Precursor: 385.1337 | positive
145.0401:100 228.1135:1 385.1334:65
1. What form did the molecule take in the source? [M+H]+
2. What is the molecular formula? C19H20N4O3S
3. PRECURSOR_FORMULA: C19H21N4O3S+
4. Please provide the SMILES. O=C(c1ccc2[nH]cnc2c1)N1CCC(NS(=O)(=O)c2ccccc2)CC1
5. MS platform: Bruker timsTOF Pro 2
6. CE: 20 eV
7. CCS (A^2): 190.0
